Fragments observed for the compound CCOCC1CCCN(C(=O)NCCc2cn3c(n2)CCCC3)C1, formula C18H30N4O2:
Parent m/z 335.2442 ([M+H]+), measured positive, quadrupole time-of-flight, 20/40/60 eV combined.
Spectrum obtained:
- strong [>30%]: 192.1137
- medium [5-30%]: 335.2451 149.1078 136.0997
- weak [<5%]: 144.1386 108.0683 107.0606
CCS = 185.8
